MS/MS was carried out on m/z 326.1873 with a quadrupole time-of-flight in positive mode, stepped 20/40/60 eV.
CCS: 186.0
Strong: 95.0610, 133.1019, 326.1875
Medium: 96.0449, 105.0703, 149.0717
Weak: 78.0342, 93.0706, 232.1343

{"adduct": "[M+H]+", "formula": "C19H23N3O2", "smiles": "Cc1ccc(C(C)(C)C(=O)NCCC(=O)Nc2ccncc2)cc1"}
